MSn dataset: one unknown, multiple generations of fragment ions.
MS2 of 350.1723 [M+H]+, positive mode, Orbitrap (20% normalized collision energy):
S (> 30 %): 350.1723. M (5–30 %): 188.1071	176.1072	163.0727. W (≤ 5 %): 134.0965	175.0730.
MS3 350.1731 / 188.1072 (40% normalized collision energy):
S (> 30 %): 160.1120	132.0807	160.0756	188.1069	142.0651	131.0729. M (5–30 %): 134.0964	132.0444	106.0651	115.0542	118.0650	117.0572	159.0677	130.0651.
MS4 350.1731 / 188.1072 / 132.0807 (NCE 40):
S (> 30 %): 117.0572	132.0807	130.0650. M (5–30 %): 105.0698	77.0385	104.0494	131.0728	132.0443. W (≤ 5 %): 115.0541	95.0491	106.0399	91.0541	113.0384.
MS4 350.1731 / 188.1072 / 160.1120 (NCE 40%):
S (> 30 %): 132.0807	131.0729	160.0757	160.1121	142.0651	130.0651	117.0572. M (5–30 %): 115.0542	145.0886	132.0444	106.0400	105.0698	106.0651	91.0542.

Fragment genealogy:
C18H20N7O+, minus C6H6N6 gives C12H14NO+, minus C3H4O gives C9H10N+
C18H20N7O+, minus C6H6N6 gives C12H14NO+, minus CO gives C11H14N+
Question: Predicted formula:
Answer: C18H19N7O
Question: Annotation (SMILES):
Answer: CCN(C(=O)C1CN(c2cc(-n3cncn3)ncn2)C1)c1ccccc1
